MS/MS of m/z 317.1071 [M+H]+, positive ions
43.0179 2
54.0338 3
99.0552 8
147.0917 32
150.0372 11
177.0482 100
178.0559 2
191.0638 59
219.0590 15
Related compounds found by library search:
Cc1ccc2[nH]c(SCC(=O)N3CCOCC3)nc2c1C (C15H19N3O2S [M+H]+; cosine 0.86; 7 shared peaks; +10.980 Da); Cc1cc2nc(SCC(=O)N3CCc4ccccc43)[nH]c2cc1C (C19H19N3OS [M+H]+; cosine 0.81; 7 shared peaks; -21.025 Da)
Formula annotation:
C15H16N4O2S
Molecular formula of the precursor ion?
C15H17N4O2S+
Identify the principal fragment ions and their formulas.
219.0590 C11H11N2OS+, 191.0638 C10H11N2S+, 177.0482 C9H9N2S+, 147.0917 C9H11N2+, 99.0552 C4H7N2O+
2D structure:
c1(C)cc2[nH]c(SCC(=O)Nc3cc(C)on3)nc2cc1C
Identity:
2-[(5,6-dimethyl-1H-benzimidazol-2-yl)sulfanyl]-N-(5-methyl-1,2-oxazol-3-yl)acetamide
Which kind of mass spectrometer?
Orbitrap ID-X
Energy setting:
NCE 60%
